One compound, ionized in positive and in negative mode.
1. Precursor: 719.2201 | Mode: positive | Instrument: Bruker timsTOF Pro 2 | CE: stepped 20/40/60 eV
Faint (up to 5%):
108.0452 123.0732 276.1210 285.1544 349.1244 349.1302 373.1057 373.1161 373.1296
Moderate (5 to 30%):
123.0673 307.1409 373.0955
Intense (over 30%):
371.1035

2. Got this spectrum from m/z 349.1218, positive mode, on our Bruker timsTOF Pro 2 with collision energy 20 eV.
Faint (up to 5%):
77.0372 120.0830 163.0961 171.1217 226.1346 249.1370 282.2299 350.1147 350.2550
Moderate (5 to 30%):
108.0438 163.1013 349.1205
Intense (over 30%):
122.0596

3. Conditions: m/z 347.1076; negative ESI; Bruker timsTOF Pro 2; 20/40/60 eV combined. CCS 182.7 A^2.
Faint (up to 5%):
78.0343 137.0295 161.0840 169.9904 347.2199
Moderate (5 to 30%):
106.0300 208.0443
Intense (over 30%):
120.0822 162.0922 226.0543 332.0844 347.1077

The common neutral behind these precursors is 348.1154 from 719.2201 as [2M+Na]+; 348.1145 from 349.1218 as [M+H]+; 348.1149 from 347.1076 as [M-H]-.
Proposed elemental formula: C17H20N2O4S. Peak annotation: from the [2M+Na]+ precursor, 371.1035 C17H20N2NaO4S+. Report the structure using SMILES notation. COc1ccc(NS(=O)(=O)c2c(C)cc(NC(C)=O)cc2C)cc1.
